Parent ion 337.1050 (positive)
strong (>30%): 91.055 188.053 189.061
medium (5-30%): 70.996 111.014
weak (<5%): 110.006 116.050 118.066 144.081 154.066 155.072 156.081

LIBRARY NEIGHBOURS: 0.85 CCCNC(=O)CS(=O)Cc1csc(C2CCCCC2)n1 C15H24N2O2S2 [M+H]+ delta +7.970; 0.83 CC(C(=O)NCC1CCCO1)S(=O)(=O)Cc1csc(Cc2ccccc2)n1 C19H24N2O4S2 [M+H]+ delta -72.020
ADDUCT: [M+H]+
NEUTRAL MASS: 336.0966
FORMULA: C16H20N2O2S2
FRAGMENTS: 189.061 C11H11NS+; 188.053 C11H10NS+; 111.014 C5H5NS+; 91.055 C7H7+
SMILES: CCCNC(=O)CS(=O)Cc1csc(Cc2ccccc2)n1
NAME: 2-[(2-benzyl-1,3-thiazol-4-yl)methanesulfinyl]-N-propylacetamide
INSTRUMENT: Bruker timsTOF Pro 2
COLLISION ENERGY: 40 eV
CCS: 176.3
